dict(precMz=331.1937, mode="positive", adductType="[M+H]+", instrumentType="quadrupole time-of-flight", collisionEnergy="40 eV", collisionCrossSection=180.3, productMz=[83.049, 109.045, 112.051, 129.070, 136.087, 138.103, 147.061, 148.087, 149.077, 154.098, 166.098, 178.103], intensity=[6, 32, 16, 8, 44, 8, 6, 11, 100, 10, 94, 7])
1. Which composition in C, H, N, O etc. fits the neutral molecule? C18H23FN4O
2. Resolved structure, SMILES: Cc1nnc(C2OCCC2CNC2CC(c3ccccc3F)C2)[nH]1
